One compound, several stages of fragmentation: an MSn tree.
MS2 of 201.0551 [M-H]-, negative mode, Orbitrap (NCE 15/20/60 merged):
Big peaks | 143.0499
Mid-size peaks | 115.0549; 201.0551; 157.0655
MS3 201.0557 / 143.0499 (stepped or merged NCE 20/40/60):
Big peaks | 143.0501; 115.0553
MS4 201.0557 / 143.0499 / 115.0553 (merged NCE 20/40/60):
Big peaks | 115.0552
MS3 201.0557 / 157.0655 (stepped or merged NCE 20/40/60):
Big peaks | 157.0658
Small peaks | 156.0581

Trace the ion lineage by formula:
C12H9O3-, minus C2H2O2 gives C10H7O-, minus CO gives C9H7-
C12H9O3-, minus CO2 gives C11H9O-
Question: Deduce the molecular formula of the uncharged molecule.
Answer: C12H10O3
Question: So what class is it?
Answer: Benzene and substituted derivatives / Phenoxyacetic acid derivatives
Question: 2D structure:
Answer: O=C(O)COc1ccc2ccccc2c1
Question: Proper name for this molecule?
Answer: 2-Naphthoxyacetic acid
